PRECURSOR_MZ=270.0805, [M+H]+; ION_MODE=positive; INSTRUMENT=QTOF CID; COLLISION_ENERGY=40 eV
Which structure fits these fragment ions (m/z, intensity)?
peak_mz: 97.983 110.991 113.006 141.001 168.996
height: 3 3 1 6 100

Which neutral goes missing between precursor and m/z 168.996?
C5H11NO
What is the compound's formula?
C12H15NO4S
Calc. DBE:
6
Structure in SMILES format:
COC(=O)c1ccc(C(=O)NCC2CCCO2)s1
Assigned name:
methyl 5-{[(oxolan-2-yl)methyl]carbamoyl}thiophene-2-carboxylate
